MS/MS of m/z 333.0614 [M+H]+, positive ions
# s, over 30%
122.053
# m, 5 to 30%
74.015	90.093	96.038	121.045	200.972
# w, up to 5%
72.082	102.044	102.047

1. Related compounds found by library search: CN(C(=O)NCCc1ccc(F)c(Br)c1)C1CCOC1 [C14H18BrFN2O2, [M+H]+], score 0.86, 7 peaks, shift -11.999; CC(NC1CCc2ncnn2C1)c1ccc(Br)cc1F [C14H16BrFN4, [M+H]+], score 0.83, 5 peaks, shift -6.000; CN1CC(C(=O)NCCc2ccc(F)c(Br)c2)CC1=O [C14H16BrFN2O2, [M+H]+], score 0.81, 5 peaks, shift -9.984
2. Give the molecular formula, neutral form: C13H18BrFN2O2
3. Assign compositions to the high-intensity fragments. 122.053 C8H7F+; 121.045 C8H6F+; 96.038 C6H5F+; 90.093 C4H12NO+; 74.015 C6H2+
4. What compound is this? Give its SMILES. CCC(CO)NC(=O)NCCc1ccc(F)c(Br)c1
5. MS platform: Bruker timsTOF Pro 2
6. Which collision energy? 60 eV
